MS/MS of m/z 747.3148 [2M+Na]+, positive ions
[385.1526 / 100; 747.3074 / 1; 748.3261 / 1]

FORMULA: C22H22N2O3
FRAGMENTS: 385.1526 C22H22N2NaO3+
INSTRUMENT: Bruker timsTOF Pro 2
COLLISION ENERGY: 20/40/60 eV combined
CCS: 281.3
